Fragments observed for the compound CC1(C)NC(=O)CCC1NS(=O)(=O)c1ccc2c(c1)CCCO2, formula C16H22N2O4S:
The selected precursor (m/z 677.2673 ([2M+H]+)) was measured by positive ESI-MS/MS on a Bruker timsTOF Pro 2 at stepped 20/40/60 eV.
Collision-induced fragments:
- MAJOR: 339.1376 [C16H23N2O4S+]
- MODERATE: 126.0919 [C7H12NO+],133.0647 [C9H9O+],197.0273 [C9H9O3S+],322.1120 [C16H20NO4S+]
- MINOR: 105.0710 [C8H9+],149.0595,161.0714
Ion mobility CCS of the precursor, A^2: 251.1
